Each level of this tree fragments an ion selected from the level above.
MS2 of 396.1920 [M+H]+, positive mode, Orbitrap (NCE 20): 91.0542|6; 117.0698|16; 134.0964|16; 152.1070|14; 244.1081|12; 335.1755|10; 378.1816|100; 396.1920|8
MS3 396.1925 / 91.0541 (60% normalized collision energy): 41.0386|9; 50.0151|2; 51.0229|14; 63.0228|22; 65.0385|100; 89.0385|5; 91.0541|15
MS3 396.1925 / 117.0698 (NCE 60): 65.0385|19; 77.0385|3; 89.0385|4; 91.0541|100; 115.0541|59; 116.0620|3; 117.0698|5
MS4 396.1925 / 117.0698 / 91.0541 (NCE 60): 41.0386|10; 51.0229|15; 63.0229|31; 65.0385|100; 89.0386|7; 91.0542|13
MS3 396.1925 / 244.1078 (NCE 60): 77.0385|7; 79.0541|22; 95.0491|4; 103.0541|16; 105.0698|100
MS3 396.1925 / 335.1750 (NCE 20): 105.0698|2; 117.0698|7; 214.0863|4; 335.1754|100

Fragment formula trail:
C22H26N3O4+, minus C15H19N3O4 gives C7H7+
C22H26N3O4+, minus C13H17N3O4 gives C9H9+, minus C2H2 gives C7H7+
C22H26N3O4+, minus C9H12O2 gives C13H14N3O2+
C22H26N3O4+, minus CH3NO2 gives C21H23N2O2+
{"formula": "C22H25N3O4", "smiles": "O=C(CC1NC(=O)N(CCc2ccccc2)C1=O)NC(CO)Cc1ccccc1"}
